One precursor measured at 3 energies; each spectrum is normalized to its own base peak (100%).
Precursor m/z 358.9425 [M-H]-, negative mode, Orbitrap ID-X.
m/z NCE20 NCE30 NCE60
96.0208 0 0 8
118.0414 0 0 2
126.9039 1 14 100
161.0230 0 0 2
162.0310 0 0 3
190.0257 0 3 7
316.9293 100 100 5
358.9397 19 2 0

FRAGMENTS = 126.9039 I-
FORMULA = C12H9IO5
SMILES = CC(=O)Oc1cc(O)c(I)c2oc(C)cc(=O)c12
